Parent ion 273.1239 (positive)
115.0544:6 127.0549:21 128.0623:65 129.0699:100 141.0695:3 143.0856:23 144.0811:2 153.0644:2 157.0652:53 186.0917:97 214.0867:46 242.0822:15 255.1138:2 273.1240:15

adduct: [M+H]+
candidate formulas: C8H22ClN4O2P (-1.0 ppm), C15H16N2O3 (+2.0 ppm), C13H21O4P (-4.1 ppm), C10H17ClN6O (+5.1 ppm), C15H16F4 (-8.0 ppm); 27 CHNOPSFCl formulas within 10 ppm
formula: C15H16N2O3
fragments: 214.0867 C13H12NO2+; 186.0917 C12H12NO+; 157.0652 C11H9O+; 129.0699 C10H9+; 128.0623 C10H8+
smiles: CNC(=O)CN1C(=O)CC2(CCc3ccccc32)C1=O
instrument: Bruker timsTOF Pro 2
collision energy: stepped 20/40/60 eV
ccs: 161.7
